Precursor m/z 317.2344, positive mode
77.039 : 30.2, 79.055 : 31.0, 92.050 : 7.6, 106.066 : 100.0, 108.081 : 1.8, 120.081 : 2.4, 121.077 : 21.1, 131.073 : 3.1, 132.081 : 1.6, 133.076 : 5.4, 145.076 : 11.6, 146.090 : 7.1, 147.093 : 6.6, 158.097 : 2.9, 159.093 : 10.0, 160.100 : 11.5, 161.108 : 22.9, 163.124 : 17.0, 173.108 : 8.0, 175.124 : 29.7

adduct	[M+H]+
candidate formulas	C18H28N4O (+2.6 ppm), C8H26F2N10O (+3.8 ppm), C18H36S2 (+4.0 ppm), C13H28F4N4 (+6.7 ppm), C17H32O5 (+6.8 ppm); 10 CHNOPSFCl formulas within 10 ppm
formula	C18H28N4O
smiles	C=CCC(CC)NC(=O)NCc1ccc(C)nc1N1CCCC1
name	3-(hex-5-en-3-yl)-1-{[6-methyl-2-(pyrrolidin-1-yl)pyridin-3-yl]methyl}urea
instrument	Bruker timsTOF Pro 2
collision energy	60 eV
ccs	181.5
